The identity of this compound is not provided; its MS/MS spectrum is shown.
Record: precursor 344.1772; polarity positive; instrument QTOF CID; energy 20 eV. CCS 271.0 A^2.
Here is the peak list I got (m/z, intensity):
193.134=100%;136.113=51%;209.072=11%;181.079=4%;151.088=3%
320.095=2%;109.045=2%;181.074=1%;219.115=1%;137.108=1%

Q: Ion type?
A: [M+H]+
Q: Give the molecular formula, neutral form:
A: C19H22FN3O2
Q: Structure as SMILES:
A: CC(C)c1ccccc1NC(=O)CNC(=O)NCc1ccc(F)cc1
Q: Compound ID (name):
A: 2-({[(4-fluorophenyl)methyl]carbamoyl}amino)-N-[2-(propan-2-yl)phenyl]acetamide
